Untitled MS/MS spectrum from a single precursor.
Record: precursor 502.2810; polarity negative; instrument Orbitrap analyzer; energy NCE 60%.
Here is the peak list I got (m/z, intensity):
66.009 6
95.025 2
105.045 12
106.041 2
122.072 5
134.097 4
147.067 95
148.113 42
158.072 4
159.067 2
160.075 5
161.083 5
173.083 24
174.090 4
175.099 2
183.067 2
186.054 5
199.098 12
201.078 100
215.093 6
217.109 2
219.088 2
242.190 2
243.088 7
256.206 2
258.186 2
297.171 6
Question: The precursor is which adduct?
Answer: [M-H]-
Question: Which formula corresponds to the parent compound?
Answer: C29H37N5O3
Question: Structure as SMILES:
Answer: CCc1cc(CCC2(C3CCCC3)CC(O)=C(Cc3nc4nc(C)cc(C)n4n3)C(=O)O2)cc(CC)n1
Question: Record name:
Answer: Filibuvir
